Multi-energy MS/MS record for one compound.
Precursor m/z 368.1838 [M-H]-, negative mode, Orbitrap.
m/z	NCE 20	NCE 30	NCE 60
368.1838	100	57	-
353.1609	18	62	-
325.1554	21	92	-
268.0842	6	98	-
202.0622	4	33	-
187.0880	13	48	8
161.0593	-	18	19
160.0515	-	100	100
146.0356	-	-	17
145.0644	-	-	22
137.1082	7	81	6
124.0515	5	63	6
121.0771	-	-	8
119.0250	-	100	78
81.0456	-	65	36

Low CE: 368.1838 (C18H22N7O2-) most intense. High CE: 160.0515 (C8H6N3O-) most intense.
FORMULA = C18H23N7O2
SMILES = COc1ccc(NC(=O)c2cnn(C(C)(C)C)c2C)cc1-n1nnnc1C
